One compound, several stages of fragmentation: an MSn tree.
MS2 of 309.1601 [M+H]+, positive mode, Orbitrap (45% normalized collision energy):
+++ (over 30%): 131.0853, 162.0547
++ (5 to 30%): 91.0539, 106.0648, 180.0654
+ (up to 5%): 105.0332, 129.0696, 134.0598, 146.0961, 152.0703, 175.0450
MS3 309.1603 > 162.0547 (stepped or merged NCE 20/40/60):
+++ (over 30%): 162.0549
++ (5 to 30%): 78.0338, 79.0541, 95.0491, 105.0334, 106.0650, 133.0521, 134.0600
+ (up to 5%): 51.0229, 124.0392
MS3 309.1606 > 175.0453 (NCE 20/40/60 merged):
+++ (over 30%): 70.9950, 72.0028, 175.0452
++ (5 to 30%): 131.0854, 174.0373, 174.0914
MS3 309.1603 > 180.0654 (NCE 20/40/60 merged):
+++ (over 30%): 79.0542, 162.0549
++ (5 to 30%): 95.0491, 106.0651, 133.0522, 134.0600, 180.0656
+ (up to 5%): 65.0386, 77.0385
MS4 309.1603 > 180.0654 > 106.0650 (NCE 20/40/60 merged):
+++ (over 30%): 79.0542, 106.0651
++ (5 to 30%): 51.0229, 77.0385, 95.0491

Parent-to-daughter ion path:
C19H21N2O2+ -(C10H13N)-> C9H8NO2+
FORMULA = C19H20N2O2
SMILES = O=C(c1cccc2c1OCCN2)N1CCC(c2ccccc2)C1
